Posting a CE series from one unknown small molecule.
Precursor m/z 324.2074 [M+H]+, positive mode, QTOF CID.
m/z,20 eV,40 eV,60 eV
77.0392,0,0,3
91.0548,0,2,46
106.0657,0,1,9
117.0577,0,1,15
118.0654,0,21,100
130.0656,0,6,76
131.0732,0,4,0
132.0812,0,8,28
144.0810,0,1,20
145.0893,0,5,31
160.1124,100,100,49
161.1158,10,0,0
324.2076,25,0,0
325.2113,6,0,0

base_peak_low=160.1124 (C11H14N+); base_peak_high=118.0654 (C8H8N+)
1. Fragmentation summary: 160.1124 C11H14N+, 145.0893 C10H11N+, 144.0810 C10H10N+, 132.0812 C9H10N+, 130.0656 C9H8N+, 118.0654 C8H8N+, 117.0577 C8H7N+, 91.0548 C7H7+
2. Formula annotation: C20H25N3O
3. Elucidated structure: Cc1cncc(CNC(=O)CCN2c3ccccc3CCC2C)c1
